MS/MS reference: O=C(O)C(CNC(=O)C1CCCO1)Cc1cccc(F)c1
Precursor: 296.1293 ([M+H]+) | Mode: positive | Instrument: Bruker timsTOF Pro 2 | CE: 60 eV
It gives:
strong (>30%): 109.0455 [C7H6F+] 115.0549 133.0455 [C9H6F+] 135.0611 [C9H8F+]
medium (5-30%): 71.0498 [C4H7O+]
weak (<5%): 83.0296 89.0389 [C7H5+]
Ion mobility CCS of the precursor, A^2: 162.9
